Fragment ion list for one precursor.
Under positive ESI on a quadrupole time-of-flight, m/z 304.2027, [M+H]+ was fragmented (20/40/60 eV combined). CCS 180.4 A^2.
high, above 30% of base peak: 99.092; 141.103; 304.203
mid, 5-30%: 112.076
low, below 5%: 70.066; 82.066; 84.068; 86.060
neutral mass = 303.1947
precursor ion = C17H26N3O2+
fragments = 141.103 C7H13N2O+; 112.076 C6H10NO+; 99.092 C5H11N2+; 86.060 C4H8NO+
formula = C17H25N3O2
rdbe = 7
groups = amide; tertiary amine; benzene ring; piperazine
name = 3-(4-acetylpiperazin-1-yl)-N-(2,3-dimethylphenyl)propanamide
smiles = C1CN(C(C)=O)CCN1CCC(=O)Nc1cccc(C)c1C
